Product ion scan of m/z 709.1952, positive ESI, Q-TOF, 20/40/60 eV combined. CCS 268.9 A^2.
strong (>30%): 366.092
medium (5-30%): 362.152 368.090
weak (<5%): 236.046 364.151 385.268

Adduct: [2M+Na]+
Formula: C14H21N3O3S2
Smiles: COCc1nc(C(=O)N2CSCC2C(=O)NC(C)(C)C)cs1
